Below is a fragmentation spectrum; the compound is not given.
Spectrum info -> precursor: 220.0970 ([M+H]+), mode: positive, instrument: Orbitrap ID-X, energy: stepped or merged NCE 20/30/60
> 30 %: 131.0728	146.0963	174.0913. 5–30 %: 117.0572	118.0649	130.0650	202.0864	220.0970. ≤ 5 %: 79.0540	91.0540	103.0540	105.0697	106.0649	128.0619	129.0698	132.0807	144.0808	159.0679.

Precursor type [M+H]+; M(neutral) = 220.0970 - 1.0073 = 219.0897 Da.
There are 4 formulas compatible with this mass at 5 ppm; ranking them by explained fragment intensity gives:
C12H13NO3 +0.8 ppm, 100%
C10H15F2NS +1.8 ppm, 4%
C7H14ClN5O +4.7 ppm, 2%
m/z 174.0913 unexplained by C10H15F2NS; explained by C12H13NO3 as C11H12NO+.
Formula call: C12H13NO3 | +0.8 ppm | RDBE 7
Fragment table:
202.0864 C12H12NO2+, loss of water (H2O)
174.0913 C11H12NO+, loss of formic acid (or H2O + CO) (CH2O2)
146.0963 C10H12N+, loss of C2H2O3
144.0808 C10H10N+, loss of C2H4O3
131.0728 C9H9N+, loss of C3H5O3
130.0650 C9H8N+, loss of C3H6O3
118.0649 C8H8N+, loss of C4H6O3
117.0572 C8H7N+, loss of C4H7O3
91.0540 C7H7+, loss of C5H7NO3; benzyl/tropylium
Bond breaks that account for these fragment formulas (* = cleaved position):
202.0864 *C(=O)CN1C(=O)CCCc2ccccc21
174.0913 *CN1C(=O)CCCc2ccccc21
91.0540 *Cc1ccccc1*
Final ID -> O=C(O)CN1C(=O)CCCc2ccccc21 | C12H13NO3
